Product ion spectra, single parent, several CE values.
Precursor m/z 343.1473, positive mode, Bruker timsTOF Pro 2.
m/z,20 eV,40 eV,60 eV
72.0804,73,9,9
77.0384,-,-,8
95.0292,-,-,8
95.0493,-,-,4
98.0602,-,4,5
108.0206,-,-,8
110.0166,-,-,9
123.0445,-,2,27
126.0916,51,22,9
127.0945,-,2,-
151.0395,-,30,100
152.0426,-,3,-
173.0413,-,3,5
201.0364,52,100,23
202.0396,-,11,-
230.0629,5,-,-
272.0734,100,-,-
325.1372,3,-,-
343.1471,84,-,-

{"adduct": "[M+H]+", "fragments": "272.0734 C12H12F2NO4+; 201.0364 C9H7F2O3+; 126.0916 C7H12NO+; 123.0445 C7H7O2+; 72.0804 C4H10N+", "formula": "C16H20F2N2O4", "smiles": "COc1cc(C(=O)NCCC(=O)N2CCCC2)ccc1OC(F)F"}
